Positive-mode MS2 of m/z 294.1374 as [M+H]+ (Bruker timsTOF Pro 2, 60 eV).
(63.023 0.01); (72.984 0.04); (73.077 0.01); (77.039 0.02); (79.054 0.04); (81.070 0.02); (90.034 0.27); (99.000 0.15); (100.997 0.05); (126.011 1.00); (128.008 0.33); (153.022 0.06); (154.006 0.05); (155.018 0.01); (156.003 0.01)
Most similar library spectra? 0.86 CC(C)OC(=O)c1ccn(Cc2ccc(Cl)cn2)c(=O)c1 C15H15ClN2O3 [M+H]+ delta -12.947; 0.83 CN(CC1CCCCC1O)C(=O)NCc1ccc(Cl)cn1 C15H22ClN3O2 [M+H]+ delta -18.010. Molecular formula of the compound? C15H20ClN3O. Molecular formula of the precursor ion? C15H21ClN3O+. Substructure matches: amide; secondary amine; pyridine; aryl chloride. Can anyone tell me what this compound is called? 2-(5-chloropyridin-2-yl)-1-{5,8-diazaspiro[3.6]decan-5-yl}ethan-1-one. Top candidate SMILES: C1CCC12CCNCCN2C(=O)Cc1ccc(Cl)cn1.
